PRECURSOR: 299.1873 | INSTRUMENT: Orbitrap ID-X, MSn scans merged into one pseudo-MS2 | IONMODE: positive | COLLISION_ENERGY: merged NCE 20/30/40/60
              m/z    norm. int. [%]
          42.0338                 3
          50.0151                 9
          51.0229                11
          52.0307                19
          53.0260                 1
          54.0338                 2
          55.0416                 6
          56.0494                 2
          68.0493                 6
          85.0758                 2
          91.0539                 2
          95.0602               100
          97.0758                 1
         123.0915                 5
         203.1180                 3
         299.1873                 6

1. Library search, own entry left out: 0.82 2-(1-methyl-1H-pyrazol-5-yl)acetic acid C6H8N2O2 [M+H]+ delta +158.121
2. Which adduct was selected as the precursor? [M+H]+
3. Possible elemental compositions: C9H24ClFN8 (+1.3 ppm), C14H23FN4O2 (-1.6 ppm), C17H22N4O (+2.2 ppm), C15H27N2O2P (-3.3 ppm), C17H30S2 (+3.8 ppm); 8 CHNOPSFCl formulas within 5 ppm
4. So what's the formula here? C17H22N4O
5. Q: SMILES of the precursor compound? Cn1nccc1CN1CCN(C(=O)Cc2ccccc2)CC1
